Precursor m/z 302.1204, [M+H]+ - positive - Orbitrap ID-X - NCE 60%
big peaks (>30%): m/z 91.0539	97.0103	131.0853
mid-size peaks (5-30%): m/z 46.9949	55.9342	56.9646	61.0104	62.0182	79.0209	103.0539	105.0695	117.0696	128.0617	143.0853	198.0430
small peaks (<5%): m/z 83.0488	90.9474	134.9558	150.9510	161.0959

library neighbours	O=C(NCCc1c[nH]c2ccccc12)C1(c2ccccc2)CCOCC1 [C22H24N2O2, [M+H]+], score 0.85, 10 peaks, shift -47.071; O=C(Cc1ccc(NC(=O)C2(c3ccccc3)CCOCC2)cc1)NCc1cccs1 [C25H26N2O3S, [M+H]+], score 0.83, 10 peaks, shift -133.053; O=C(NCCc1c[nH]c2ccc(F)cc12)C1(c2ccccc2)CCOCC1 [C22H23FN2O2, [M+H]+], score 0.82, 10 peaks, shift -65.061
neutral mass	301.1136
formula	C17H19NO2S
smiles	O=C(NCc1ccsc1)C1(c2ccccc2)CCOCC1
